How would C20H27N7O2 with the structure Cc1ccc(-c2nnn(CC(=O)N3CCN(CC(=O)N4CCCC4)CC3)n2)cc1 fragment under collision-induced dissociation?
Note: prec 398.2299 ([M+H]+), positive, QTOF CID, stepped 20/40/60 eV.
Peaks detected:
84.0814(57) C5H10N+
97.0765(215) C5H9N2+
110.0842(47) C6H10N2+
123.0923(203) C7H11N2+
125.0717(214) C6H9N2O+
154.0985(168) C7H12N3O+
222.1609(999) C12H20N3O+
224.1401(43) C11H18N3O2+
235.1561(90)
253.1667(59)
370.2251(250)
398.2312(149) C20H28N7O2+
